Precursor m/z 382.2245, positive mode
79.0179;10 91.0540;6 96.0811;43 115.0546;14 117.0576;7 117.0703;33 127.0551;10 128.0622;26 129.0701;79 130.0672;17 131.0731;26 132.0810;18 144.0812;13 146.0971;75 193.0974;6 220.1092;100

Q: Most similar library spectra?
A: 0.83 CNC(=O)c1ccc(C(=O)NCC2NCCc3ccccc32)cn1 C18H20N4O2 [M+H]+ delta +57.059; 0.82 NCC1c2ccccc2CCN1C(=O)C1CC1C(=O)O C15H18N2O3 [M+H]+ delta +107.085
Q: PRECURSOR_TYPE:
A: [M+H]+
Q: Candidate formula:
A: C21H27N5O2
Q: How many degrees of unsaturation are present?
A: 11
Q: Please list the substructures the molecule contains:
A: amide, secondary amine, benzene ring, piperidine, pyrazole
Q: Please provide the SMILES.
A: O=C(NCC1NCCc2ccccc21)c1cc2n(n1)CC1(CCNCC1)OC2
Q: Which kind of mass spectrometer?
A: Bruker timsTOF Pro 2
Q: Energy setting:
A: 60 eV
Q: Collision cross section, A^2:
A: 201.1
